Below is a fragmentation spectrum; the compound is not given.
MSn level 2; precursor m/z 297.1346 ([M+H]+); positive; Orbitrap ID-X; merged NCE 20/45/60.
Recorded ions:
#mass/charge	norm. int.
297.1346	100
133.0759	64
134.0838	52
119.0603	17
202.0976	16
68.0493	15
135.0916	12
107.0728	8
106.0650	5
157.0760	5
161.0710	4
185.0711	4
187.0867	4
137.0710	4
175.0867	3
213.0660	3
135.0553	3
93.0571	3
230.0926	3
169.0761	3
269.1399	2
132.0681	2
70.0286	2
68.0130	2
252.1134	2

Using [M+H]+, the arithmetic 297.1346 - 1.0073 gives 296.1273 Da for M.
Candidates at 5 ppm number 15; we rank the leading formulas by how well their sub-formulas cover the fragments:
C16H16N4O2 0.0 ppm, 100%
C13H17FN4O3 -3.9 ppm, 93%
C11H17ClN8 +2.9 ppm, 92%
Taking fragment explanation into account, C16H16N4O2 ranks highest (0.0 ppm; RDBE 11).
Proposed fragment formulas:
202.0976 C11H12N3O+, loss of C5H5NO
134.0838 C8H10N2+, loss of C8H7N2O2
133.0759 C8H9N2+, loss of C8H8N2O2
119.0603 C7H7N2+, loss of C9H10N2O2
68.0493 C4H6N+, loss of C12H11N3O2
Matched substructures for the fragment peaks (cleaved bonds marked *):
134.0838 *N1CCCc2ncccc21
133.0759 *N1CCCc2ncccc21
Pretty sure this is O=C(c1cc(=O)[nH]c(C2CC2)n1)N1CCCc2ncccc21 - formula checks out as C16H16N4O2.
